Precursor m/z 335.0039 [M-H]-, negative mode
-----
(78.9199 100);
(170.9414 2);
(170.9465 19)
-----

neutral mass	336.0110
formula	C14H13BrN2O3
fragments	170.9465 C6H4BrO-, 78.9199 Br-
smiles	Cn1cc(NC(=O)COc2ccc(Br)cc2)ccc1=O
name	2-(4-bromophenoxy)-N-(1-methyl-6-oxo-1,6-dihydropyridin-3-yl)acetamide
instrument	Bruker timsTOF Pro 2
collision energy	60 eV
ccs	173.7
